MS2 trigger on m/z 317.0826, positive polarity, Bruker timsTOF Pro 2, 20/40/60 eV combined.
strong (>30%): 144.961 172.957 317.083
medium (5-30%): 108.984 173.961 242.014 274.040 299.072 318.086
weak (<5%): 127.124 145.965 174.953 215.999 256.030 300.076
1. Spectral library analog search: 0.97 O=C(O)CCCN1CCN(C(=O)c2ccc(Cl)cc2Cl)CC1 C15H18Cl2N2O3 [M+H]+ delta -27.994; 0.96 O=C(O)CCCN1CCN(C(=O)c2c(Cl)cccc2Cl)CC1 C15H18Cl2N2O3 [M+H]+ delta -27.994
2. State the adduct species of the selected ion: [M+H]+
3. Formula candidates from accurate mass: C8H15F2N4O5P (+1.6 ppm), C10H10F6N4O (-1.8 ppm), C14H18Cl2N2O2 (+2.5 ppm); 73 CHNOPSFCl formulas within 10 ppm
4. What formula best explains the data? C14H18Cl2N2O2
5. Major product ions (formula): 299.072 C14H17Cl2N2O+, 274.040 C12H14Cl2NO2+, 242.014 C11H10Cl2NO+, 215.999 C9H8Cl2NO+, 172.957 C7H3Cl2O+, 144.961 C6H3Cl2+, 108.984 C6H2Cl+
6. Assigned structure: O=C(c1ccc(Cl)cc1Cl)N1CCN(CC(C)O)CC1
